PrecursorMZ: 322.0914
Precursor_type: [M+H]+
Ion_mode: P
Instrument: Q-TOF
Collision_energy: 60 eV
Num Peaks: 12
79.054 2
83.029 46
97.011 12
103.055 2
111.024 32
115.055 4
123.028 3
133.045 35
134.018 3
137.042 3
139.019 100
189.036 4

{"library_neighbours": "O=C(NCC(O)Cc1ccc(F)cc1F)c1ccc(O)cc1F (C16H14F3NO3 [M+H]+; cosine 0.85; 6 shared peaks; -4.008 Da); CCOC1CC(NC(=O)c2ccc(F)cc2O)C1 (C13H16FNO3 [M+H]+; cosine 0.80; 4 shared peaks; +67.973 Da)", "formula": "C16H16FNO3S", "precursor_ion": "C16H17FNO3S+", "fragments": "139.019 C7H4FO2+; 111.024 C6H4FO+; 83.029 C5H4F+", "rdbe": "9", "groups": "amide, phenol, alcohol, benzene ring, pyrrolidine, thiophene, aryl fluoride", "smiles": "O=C(c1ccc(F)cc1O)N1CC(CO)C(c2ccsc2)C1", "name": "5-fluoro-2-[(3S,4R)-3-(hydroxymethyl)-4-(thiophen-3-yl)pyrrolidine-1-carbonyl]phenol"}
